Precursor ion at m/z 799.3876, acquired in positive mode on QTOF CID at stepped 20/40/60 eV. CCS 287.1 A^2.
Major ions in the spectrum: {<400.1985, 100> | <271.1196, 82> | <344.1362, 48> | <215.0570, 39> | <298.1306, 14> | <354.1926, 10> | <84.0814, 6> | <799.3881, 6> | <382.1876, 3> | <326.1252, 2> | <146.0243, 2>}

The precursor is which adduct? [2M+H]+
Which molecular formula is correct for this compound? C20H25N5O4
Precursor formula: C40H51N10O8+
What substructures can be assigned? carboxylic acid, amide, benzene ring, piperidine
Identify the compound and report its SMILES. CC(C)(C)n1cnc(C(=O)Nc2cccc(C(=O)N3CCCCC3C(=O)O)c2)n1
